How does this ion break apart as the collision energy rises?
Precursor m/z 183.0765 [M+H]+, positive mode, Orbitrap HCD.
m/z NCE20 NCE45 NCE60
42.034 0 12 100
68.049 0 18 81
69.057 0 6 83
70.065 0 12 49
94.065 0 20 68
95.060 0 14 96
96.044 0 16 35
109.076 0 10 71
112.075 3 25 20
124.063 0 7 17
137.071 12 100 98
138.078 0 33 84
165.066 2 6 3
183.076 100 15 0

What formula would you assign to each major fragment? 138.078 C7H10N2O+, 137.071 C7H9N2O+, 124.063 C6H8N2O+, 109.076 C6H9N2+, 95.060 C5H7N2+. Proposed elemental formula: C8H10N2O3. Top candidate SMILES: Cc1nc(=O)[nH]c(C)c1CC(=O)O.
